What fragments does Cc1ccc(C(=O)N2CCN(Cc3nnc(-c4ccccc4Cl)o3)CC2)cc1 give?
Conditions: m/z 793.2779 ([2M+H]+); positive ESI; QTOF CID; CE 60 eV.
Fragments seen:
<peaks>
	91.056 [3] <C7H7+>
	119.050 [18] <C8H7O+>
	217.134 [100] <C13H17N2O+>
</peaks>
Collision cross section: 269.0
